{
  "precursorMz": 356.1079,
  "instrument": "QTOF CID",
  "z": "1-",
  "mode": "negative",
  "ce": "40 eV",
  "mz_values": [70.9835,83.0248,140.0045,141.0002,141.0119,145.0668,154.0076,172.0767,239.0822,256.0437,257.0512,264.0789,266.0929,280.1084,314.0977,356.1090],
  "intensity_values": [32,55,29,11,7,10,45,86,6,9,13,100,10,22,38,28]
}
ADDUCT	[M-H]-
FORMULA	C18H19N3O3S
RDBE	11
GROUPS	amide, methoxy, benzene ring, thiazole
SMILES	COc1ccc(C2=CCN(C(=O)c3csc(NC(C)=O)n3)CC2)cc1
